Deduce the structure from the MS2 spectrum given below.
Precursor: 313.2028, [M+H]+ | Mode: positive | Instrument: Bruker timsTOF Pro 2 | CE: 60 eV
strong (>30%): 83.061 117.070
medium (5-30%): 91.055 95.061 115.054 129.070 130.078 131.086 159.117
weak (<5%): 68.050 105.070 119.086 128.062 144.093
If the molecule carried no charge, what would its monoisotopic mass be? 312.1950
Which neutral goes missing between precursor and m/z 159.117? C6H10N4O
Neutral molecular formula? C18H24N4O
Calc. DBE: 9
Which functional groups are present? urea; benzene ring; pyrazole
SMILES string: Cc1n[nH]cc1CNC(=O)NC(C)c1ccc2c(c1)CCCC2
